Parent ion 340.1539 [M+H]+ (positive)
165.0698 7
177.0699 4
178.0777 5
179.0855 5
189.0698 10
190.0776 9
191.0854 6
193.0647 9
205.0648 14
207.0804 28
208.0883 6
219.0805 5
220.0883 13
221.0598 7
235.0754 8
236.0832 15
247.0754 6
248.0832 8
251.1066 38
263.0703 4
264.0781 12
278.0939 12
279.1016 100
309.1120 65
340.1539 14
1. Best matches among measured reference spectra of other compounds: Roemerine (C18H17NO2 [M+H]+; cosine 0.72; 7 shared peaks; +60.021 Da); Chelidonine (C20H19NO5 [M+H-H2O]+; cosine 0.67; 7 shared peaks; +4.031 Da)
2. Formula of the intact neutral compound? C20H21NO4
3. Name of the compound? L-dicentrine
4. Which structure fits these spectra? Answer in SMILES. COc1cc2c(cc1OC)CC1c3c(cc4c(c3-2)OCO4)CCN1C
5. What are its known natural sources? Stephania pierrei, Stephania abyssinica, Ocotea leucoxylon and others
6. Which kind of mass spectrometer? Orbitrap ID-X, MSn scans merged into one pseudo-MS2
7. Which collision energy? NCE 20/30/40/60 merged
